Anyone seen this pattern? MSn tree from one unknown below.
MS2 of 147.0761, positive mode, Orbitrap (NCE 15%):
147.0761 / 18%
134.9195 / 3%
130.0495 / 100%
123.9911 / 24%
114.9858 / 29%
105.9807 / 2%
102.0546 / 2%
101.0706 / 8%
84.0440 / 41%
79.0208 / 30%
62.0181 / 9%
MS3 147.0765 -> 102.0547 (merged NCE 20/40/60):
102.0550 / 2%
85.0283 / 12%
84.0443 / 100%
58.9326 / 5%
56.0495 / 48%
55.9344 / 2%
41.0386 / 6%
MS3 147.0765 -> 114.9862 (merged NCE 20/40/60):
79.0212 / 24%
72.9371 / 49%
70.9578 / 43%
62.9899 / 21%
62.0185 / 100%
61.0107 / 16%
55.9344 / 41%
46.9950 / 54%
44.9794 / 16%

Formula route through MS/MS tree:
C5H11N2O3+ -(CH3NO)-> C4H8NO2+
Precursor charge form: [M+H]+. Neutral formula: C5H10N2O3. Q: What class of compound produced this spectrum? Carboxylic acids and derivatives / Amino acids, peptides, and analogues. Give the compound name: glutamine. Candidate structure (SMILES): OC(=O)C(N)CCC(N)=O. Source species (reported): Caenorhabditis elegans, Homo sapiens, Solanum lycopersicum, Rheum rhabarbarum, among others.
